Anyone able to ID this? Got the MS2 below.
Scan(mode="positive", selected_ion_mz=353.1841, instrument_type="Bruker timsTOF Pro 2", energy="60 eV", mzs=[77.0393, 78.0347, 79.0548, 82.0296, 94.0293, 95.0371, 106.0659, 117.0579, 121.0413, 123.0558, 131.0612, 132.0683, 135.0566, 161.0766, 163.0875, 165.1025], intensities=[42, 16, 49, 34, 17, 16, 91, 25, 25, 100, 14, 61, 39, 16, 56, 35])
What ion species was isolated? [M+H]+
Q: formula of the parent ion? C17H21N8O+
Loss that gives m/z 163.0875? C8H10N6
Formula: C17H20N8O
Functional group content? aniline nitrogen; pyridine; pyrrolidine
What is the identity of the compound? 2-(pyrrolidin-1-yl)-3-[(1-{[1,2,3,4]tetrazolo[1,5-b]pyridazin-6-yl}pyrrolidin-3-yl)oxy]pyridine
Output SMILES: c1cnc(N2CCCC2)c(OC2CCN(c3ccc4nnnn4n3)C2)c1
